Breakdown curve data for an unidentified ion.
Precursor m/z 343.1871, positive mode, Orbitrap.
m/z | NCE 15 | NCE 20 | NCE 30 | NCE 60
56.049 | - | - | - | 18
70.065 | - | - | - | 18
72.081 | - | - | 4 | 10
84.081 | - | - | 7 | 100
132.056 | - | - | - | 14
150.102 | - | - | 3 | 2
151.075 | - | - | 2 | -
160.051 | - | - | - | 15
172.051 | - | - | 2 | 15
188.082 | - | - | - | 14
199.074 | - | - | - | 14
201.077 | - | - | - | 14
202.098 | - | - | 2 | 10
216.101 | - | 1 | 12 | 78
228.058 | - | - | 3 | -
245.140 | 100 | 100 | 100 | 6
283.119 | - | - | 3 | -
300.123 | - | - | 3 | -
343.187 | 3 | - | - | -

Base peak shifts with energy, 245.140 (C13H17N4O+) first, then 84.081 (C5H10N+) at the top of the ramp.
1. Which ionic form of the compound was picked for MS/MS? [M+H]+
2. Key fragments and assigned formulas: 245.140 C13H17N4O+; 202.098 C11H12N3O+; 201.077 C10H9N4O+; 199.074 C11H9N3O+; 188.082 C10H10N3O+; 172.051 C9H6N3O+; 160.051 C8H6N3O+; 132.056 C7H6N3+
3. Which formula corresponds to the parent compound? C17H22N6O2
4. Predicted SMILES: CCc1noc(C(C)N2CCN(c3cccc4[nH]c(=O)[nH]c34)CC2)n1
